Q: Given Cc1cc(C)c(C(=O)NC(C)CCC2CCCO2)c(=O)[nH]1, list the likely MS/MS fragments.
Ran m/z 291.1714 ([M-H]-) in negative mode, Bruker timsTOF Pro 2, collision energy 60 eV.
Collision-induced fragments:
SMALL (up to 5%): m/z 103.044 [C7H5N-]; 104.051 [C7H6N-]; 147.057 [C8H7N2O-]
MEDIUM (5 to 30%): m/z 81.034 [C5H5O-]; 148.041 [C8H6NO2-]
LARGE (over 30%): m/z 80.051 [C5H6N-]; 122.062 [C7H8NO-]
CCS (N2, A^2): 175.4
